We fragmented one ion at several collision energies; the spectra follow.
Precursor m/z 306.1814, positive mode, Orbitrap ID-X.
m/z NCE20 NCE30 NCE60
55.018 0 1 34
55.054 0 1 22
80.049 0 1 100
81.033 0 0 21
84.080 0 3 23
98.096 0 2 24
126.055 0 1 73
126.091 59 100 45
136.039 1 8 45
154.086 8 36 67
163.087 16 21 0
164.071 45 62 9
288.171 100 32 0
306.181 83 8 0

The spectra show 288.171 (C16H22N3O2+) as the strongest signal at low energy, with 80.049 (C5H6N+) taking its place at high energy.
Adduct: [M+H]+
Fragments: 288.171 C16H22N3O2+; 164.071 C9H10NO2+; 163.087 C9H11N2O+; 154.086 C8H12NO2+; 136.039 C7H6NO2+; 126.091 C7H12NO+; 126.055 C6H8NO2+; 98.096 C6H12N+
Formula: C16H23N3O3
Smiles: CCOc1cccc(CC(=O)NC2CCC(=O)NC2(C)C)n1
